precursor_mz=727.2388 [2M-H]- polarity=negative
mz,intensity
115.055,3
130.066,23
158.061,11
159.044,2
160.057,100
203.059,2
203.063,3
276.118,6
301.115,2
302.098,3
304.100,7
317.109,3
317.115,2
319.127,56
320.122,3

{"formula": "C21H17FN2O3", "rdbe": "14", "smiles": "Cc1cc(C(=O)NC2(C(=O)O)Cc3ccccc3C2)c2ccc(F)cc2n1", "instrument": "Bruker timsTOF Pro 2", "collision_energy": "60 eV", "ccs": "266.8"}
